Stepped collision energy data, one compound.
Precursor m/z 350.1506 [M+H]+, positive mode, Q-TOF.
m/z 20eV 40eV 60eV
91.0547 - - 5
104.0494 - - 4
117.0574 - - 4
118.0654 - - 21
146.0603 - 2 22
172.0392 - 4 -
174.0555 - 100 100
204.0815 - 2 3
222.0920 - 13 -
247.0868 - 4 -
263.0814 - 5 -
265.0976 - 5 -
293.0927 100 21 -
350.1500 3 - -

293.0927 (C17H13N2O3+) rules the low-energy spectrum, and 174.0555 (C10H8NO2+) rules the high-energy one.
Which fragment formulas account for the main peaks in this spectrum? 293.0927 C17H13N2O3+; 222.0920 C15H12NO+; 174.0555 C10H8NO2+; 146.0603 C9H8NO+; 118.0654 C8H8N+
Elemental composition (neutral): C20H19N3O3
Tentative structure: O=C1CCc2cc(C(=O)Nc3cccc(C(=O)NC4CC4)c3)ccc2N1
Title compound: N-[3-(cyclopropylcarbamoyl)phenyl]-2-oxo-1,2,3,4-tetrahydroquinoline-6-carboxamide
